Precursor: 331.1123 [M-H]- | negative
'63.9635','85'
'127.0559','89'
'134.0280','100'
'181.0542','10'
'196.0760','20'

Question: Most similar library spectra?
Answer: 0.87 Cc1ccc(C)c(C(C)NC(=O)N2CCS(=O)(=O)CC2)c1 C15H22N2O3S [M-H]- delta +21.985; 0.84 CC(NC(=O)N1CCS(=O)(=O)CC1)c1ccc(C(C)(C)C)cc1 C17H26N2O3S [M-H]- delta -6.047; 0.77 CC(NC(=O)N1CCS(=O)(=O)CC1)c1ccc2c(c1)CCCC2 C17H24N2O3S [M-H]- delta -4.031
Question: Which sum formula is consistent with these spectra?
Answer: C17H20N2O3S
Question: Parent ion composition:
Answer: C17H19N2O3S-
Question: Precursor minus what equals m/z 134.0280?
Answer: C13H11NO
Question: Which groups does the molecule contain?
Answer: sulfone; urea; benzene ring
Question: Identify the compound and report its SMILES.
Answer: CC(NC(=O)N1CCS(=O)(=O)CC1)c1cccc2ccccc12
Question: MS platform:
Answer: Bruker timsTOF Pro 2
Question: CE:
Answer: 40 eV
Question: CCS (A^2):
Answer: 179.0
